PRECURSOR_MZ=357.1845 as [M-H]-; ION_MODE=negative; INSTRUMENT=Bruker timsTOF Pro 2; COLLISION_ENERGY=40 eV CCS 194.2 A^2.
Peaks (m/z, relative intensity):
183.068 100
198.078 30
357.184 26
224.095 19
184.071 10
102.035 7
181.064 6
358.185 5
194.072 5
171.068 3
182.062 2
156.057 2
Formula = C21H22N6
Groups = aniline nitrogen; benzene ring; piperidine
Smiles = Cc1nnc2c3ccccc3c(NC3CCN(c4ccccc4)CC3)nn12
